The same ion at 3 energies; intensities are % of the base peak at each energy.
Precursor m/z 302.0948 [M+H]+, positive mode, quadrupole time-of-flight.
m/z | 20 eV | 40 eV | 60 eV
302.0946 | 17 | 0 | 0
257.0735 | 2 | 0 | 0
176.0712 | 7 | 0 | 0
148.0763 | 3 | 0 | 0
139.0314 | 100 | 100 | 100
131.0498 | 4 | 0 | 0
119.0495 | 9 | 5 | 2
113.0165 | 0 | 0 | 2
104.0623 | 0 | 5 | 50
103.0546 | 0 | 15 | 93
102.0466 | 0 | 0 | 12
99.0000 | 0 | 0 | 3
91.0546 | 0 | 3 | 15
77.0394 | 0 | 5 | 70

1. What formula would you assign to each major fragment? 139.0314 C8H8Cl+, 104.0623 C8H8+, 103.0546 C8H7+, 102.0466 C8H6+, 91.0546 C7H7+, 77.0394 C6H5+
2. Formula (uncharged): C17H16ClNO2
3. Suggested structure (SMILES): Cc1ccc(Cl)cc1CNC(=O)C1COc2ccccc21
4. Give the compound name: N-[(5-chloro-2-methylphenyl)methyl]-2,3-dihydro-1-benzofuran-3-carboxamide
